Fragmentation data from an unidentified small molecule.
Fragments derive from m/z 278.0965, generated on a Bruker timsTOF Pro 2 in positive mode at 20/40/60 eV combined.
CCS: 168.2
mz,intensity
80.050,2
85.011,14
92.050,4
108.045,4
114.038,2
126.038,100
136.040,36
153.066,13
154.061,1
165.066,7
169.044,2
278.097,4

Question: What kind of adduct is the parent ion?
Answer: [M+H]+
Question: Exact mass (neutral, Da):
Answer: 277.0885
Question: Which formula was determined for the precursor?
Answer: C13H16N3O2S+
Question: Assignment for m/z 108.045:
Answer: C6H6NO+
Question: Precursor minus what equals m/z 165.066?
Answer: C5H7NS
Question: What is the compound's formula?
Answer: C13H15N3O2S
Question: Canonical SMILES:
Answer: Cc1nc(C)c(CNC(=O)c2cncc(C)c2O)s1
Question: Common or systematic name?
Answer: N-[(2,4-dimethyl-1,3-thiazol-5-yl)methyl]-4-hydroxy-5-methylpyridine-3-carboxamide
